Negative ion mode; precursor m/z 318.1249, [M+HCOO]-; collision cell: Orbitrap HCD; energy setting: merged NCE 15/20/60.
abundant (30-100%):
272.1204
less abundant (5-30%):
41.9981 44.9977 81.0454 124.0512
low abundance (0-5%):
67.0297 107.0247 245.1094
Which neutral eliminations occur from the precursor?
CH2O2 (formic acid from the adduct) to 272.1204
Formula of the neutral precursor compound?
C15H16FN3O
Translate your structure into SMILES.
CC1(c2ccc(F)cc2)CC1NC(=O)Cc1ccn[nH]1
